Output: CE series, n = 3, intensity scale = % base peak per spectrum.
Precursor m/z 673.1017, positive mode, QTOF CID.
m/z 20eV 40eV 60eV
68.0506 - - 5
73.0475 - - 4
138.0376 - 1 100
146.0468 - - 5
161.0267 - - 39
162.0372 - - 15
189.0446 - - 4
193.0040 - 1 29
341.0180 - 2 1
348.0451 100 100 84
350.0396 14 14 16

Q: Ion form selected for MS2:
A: [2M+Na]+
Q: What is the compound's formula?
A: C13H15N3O3S2
Q: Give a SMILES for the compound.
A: O=S(=O)(Cc1csc(C2CC2)n1)Cc1noc(C2CC2)n1
